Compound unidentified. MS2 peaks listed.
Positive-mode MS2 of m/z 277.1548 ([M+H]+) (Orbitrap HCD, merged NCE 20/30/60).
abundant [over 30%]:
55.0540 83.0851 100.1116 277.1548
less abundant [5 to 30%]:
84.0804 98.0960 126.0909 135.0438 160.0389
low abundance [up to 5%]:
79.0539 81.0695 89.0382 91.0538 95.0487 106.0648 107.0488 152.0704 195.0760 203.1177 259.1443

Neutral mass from [M+H]+: 277.1548 - 1.0073 = 276.1475 Da.
Considering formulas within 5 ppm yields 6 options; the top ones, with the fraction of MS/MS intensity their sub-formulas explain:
C15H20N2O3 +0.5 ppm, 100%
C8H20N8OS -2.0 ppm, 98%
C10H21ClN6O +3.6 ppm, 95%
The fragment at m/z 203.1177 argues against C8H20N8OS, since only C15H20N2O3 gives a fit, namely C12H15N2O+.
The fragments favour C15H20N2O3 (+0.5 ppm; RDBE 7).
Fragment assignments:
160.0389 C9H6NO2+, loss of C6H15NO
135.0438 C8H7O2+, loss of C7H14N2O
126.0909 C7H12NO+, loss of C8H9NO2
100.1116 C6H14N+, loss of C9H7NO3
98.0960 C6H12N+, loss of C9H9NO3
89.0382 C7H5+, loss of C8H16N2O3
84.0804 C5H10N+, loss of C10H11NO3
83.0851 C6H11+, loss of C9H10N2O3
55.0540 C4H7+, loss of C11H14N2O3
Conclusion: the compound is CC1(C)CCCN1C(=O)NCc1cccc(C(=O)O)c1, formula C15H20N2O3.
